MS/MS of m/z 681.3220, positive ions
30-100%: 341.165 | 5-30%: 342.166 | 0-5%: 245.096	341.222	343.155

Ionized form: [2M+H]+. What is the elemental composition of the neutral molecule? C15H24N4O3S. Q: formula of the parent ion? C30H49N8O6S2+. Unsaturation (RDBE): 6. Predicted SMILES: Cc1nn(C)cc1S(=O)(=O)N1CC2(CCNCC2)C2COCC21. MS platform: Bruker timsTOF Pro 2. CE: 40 eV. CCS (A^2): 262.6.
